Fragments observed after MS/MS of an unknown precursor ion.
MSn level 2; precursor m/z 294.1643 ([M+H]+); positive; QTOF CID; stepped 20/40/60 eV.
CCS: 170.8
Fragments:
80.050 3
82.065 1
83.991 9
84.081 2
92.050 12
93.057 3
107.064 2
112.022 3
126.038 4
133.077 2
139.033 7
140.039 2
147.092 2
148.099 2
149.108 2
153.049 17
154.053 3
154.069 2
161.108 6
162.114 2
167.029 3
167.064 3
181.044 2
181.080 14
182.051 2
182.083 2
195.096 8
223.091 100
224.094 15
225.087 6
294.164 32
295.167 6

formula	C15H23N3OS
smiles	CC(C)c1cnc(SCC(=O)N(C)C2CC2)n1C1CC1
